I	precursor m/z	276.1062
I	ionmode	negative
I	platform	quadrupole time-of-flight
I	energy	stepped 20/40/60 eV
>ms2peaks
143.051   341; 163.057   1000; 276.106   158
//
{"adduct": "[M-H]-", "candidate_formulas": "C15H19NO2S (-0.6 ppm), C12H17F2NO4 (+3.3 ppm), C12H20FNO3S (-4.7 ppm), C6H18F2N5O3P (+7.0 ppm), C11H19NO7 (-9.7 ppm); 19 CHNOPSFCl formulas within 10 ppm", "formula": "C12H17F2NO4", "fragments": "163.057 C7H9F2O2-", "groups": "carboxylic acid; amide; morpholine", "smiles": "O=C(O)C1COCCN1C(=O)C1CCC(F)(F)CC1"}
